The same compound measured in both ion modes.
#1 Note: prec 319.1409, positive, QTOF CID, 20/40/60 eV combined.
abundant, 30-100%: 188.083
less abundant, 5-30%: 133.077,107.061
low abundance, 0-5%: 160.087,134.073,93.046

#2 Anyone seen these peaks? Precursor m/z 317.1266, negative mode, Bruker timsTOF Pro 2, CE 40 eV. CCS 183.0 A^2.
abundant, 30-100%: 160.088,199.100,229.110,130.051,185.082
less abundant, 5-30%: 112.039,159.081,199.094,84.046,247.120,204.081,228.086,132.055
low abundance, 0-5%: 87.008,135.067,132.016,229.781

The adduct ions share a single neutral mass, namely 318.1336 from 319.1409 as [M+H]+, 318.1339 from 317.1266 as [M-H]-.
- Neutral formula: C15H18N4O4
- What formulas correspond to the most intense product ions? from the [M+H]+ precursor, 188.083 C10H10N3O+; 160.087 C9H10N3+
- Structure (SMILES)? O=C(c1c(C)nn2c(C)cc(C)nc12)N1CCOC(C(=O)O)C1
